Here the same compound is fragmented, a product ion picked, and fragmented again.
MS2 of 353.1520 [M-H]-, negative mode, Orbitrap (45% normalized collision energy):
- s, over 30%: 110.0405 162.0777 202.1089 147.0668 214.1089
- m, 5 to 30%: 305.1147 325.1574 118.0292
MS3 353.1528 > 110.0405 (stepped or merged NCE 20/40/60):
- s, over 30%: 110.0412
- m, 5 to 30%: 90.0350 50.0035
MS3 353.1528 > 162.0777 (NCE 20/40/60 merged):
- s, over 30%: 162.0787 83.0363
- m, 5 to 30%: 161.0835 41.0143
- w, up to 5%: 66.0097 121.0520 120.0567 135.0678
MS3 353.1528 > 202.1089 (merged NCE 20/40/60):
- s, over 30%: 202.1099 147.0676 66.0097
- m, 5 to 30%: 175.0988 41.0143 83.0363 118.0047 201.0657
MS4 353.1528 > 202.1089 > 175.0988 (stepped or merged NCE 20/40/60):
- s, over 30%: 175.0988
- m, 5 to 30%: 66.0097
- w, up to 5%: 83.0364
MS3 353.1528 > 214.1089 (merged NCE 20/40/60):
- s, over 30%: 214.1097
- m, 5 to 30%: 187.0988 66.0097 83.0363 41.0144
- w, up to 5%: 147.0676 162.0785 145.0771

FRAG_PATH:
C18H18FN6O- -(C12H13N5O)-> C6H5FN-
C18H18FN6O- -(C11H10FNO)-> C7H8N5-
C18H18FN6O- -(C8H6FNO)-> C10H12N5- -(CHN)-> C9H11N4-
C18H18FN6O- -(C7H6FNO)-> C11H12N5-
{"formula": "C18H19FN6O", "smiles": "CCc1cc(NC2CCCN(c3ccccc3F)C2=O)n2ncnc2n1", "name": "3-({5-ethyl-[1,2,4]triazolo[1,5-a]pyrimidin-7-yl}amino)-1-(2-fluorophenyl)piperidin-2-one"}
